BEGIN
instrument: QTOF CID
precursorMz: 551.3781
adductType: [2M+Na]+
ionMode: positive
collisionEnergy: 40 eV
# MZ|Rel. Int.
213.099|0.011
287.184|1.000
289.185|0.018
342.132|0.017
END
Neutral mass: 264.1950. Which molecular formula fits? C14H24N4O. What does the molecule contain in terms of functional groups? amide. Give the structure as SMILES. Cn1cnnc1CCNC(=O)CCC1CCCCC1.
